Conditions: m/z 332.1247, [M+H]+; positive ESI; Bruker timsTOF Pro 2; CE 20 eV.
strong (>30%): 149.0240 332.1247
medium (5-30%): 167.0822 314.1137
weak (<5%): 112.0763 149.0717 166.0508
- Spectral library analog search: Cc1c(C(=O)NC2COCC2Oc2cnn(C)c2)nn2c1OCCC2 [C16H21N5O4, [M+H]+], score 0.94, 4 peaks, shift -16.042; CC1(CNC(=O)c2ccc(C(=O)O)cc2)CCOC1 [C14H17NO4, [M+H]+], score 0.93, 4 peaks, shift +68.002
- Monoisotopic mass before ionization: 331.1168
- Which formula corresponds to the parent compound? C16H17N3O5
- Detected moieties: amide, benzene ring, pyrazole
- In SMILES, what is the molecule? Cn1cc(OC2COCC2NC(=O)c2cccc3c2OCO3)cn1
